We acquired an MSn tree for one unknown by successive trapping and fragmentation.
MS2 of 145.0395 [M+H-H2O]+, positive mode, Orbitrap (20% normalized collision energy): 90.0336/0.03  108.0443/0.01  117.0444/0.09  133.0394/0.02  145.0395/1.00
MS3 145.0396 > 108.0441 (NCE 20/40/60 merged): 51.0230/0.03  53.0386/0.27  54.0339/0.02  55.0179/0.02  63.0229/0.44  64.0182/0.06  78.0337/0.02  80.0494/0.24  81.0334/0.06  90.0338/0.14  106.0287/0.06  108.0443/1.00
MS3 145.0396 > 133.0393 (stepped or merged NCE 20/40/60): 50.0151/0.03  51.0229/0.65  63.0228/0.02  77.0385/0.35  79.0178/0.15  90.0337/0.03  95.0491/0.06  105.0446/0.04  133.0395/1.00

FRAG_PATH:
C8H5N2O+ -(C)-> C7H5N2O+
Formula	C8H6N2O2
Smiles	n12ncccc1ccc2C(=O)O
